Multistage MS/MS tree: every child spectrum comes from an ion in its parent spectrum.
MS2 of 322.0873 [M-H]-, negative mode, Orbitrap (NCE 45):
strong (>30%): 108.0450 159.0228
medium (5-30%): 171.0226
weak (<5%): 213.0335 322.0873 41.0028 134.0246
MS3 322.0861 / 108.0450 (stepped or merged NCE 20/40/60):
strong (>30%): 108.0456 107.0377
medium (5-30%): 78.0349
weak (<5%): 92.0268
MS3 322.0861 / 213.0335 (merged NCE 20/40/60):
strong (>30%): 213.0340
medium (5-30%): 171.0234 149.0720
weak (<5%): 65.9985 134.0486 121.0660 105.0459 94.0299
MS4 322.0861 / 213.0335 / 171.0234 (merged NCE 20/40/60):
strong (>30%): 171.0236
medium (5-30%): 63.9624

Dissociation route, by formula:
C14H16N3O4S-, minus C8H10N2O3S gives C6H6NO-
C14H16N3O4S-, minus C6H7NO gives C8H9N2O3S-, minus C2H2O gives C6H7N2O2S-
1. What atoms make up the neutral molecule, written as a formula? C14H17N3O4S
2. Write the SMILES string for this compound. CC1=NS(=O)(=O)NC(C)=C1CCC(=O)Nc1ccc(O)cc1
